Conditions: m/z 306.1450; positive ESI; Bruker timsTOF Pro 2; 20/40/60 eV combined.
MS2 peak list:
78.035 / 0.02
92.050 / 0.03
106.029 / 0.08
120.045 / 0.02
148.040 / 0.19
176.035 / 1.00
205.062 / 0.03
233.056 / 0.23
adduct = [M+H]+
formula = C15H19N3O4
smiles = CC(C)(C)NC(=O)CNC(=O)c1ccc2c(c1)NC(=O)CO2
